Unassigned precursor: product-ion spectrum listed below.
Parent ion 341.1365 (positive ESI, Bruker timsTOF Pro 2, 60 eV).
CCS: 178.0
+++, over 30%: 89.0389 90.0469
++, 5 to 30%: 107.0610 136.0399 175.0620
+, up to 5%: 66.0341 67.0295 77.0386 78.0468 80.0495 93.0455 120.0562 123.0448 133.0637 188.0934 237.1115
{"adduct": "[M+H]+", "formula": "C16H16N6O3", "smiles": "Cc1cc(C)n2nc(C(=O)N(C)Cc3cccc([N+](=O)[O-])c3)nc2n1"}
